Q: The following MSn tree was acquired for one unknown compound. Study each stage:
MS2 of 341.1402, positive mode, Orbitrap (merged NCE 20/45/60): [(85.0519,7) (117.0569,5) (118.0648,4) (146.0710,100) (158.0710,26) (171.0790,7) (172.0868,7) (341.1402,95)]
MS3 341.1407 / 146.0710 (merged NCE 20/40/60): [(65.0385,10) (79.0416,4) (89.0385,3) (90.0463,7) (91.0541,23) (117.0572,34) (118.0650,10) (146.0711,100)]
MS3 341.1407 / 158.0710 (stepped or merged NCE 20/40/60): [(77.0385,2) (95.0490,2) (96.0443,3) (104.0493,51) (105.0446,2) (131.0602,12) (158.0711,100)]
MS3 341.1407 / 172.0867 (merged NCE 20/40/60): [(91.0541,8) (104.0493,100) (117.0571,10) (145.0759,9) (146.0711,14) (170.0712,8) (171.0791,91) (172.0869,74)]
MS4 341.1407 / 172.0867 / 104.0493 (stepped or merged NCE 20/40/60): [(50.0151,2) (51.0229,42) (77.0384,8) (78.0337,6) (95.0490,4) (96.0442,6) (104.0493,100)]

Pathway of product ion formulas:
C18H18FN4O2+, minus C10H10FNO2 gives C8H8N3+
C18H18FN4O2+, minus C9H10FNO2 gives C9H8N3+
C18H18FN4O2+, minus C8H8FNO2 gives C10H10N3+, minus C3H4N2 gives C7H6N+
adduct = [M+H]+
formula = C18H17FN4O2
name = 2-(4-fluorophenoxy)-N-{2-[4-(pyridin-4-yl)-1H-pyrazol-1-yl]ethyl}acetamide
smiles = n1(CCNC(=O)COc2ccc(F)cc2)cc(-c2ccncc2)cn1
